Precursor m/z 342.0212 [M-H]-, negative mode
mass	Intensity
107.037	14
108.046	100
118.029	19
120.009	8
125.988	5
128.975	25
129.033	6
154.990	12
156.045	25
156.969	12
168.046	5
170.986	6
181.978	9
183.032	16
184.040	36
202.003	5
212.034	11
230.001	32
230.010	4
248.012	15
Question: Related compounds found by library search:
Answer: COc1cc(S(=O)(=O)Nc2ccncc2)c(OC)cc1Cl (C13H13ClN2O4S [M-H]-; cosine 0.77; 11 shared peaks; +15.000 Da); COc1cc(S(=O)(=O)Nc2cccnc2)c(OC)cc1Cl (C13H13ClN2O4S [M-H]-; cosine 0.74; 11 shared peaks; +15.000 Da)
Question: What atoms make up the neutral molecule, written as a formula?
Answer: C14H14ClNO5S
Question: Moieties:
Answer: phenol, methoxy, aniline nitrogen, sulfonamide, benzene ring, aryl chloride
Question: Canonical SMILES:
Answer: O=S(=O)(Nc1cccc(O)c1)c1cc(OC)c(Cl)cc1OC
Question: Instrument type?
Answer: Bruker timsTOF Pro 2
Question: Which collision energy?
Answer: 60 eV
Question: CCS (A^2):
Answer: 172.8
